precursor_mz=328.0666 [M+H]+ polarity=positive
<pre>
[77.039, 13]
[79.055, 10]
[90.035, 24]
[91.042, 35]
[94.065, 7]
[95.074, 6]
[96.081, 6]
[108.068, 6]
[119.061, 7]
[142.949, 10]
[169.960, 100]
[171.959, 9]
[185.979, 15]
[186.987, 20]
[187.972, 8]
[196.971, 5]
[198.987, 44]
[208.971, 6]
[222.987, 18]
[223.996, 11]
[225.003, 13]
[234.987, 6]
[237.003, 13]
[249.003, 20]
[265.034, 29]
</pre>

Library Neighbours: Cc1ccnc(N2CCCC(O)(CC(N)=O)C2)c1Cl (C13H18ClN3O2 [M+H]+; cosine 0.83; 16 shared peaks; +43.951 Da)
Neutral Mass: 327.0582
Formula: C13H18BrN3O2
Smiles: Cc1cc(Br)cnc1N1CCCC(O)(CC(N)=O)C1
Instrument: Bruker timsTOF Pro 2
Collision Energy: 60 eV
Ccs: 164.2
